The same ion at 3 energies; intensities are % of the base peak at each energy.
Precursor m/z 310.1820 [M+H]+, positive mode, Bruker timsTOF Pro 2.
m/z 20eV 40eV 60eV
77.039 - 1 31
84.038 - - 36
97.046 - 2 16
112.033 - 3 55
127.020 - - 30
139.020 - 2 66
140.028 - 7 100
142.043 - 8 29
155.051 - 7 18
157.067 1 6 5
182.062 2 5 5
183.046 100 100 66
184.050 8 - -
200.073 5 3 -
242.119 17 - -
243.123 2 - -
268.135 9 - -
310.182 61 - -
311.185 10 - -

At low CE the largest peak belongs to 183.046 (C9H8FO3+); by high CE, 140.028 (C7H5FO2+) is largest.
formula	C17H24FNO3
smiles	COc1cc(F)c(C(=O)N(CC2CC2C)C(C)C)cc1OC
